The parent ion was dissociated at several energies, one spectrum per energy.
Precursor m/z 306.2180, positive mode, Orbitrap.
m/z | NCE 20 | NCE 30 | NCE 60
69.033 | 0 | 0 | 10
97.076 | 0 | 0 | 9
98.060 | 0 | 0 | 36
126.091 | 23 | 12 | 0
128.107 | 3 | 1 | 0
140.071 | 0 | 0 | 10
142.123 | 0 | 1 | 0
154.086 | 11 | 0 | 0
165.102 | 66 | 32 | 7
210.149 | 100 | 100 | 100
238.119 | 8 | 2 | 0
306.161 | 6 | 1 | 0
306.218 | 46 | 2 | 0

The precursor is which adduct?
[M+H]+
Formula:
C17H27N3O2
SMILES:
Cc1cc(C)n(CCCC(=O)N2CCC3(CCCO3)CC2)n1
